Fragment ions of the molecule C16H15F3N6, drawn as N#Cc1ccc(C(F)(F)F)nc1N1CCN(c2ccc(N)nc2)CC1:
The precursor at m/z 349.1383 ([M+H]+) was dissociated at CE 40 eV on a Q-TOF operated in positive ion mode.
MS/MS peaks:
95.061:34[C5H7N2+] 96.068:24 108.058:15[C5H6N3+] 117.046:16[C7H5N2+] 119.061:15[C7H7N2+] 134.072:20[C7H8N3+] 136.087:50[C7H10N3+] 198.028:16[C8H3F3N3+] 214.060:49[C9H7F3N3+] 226.059:100[C10H7F3N3+] 253.070:84[C11H8F3N4+] 349.139:52[C16H16F3N6+]
Collision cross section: 186.5
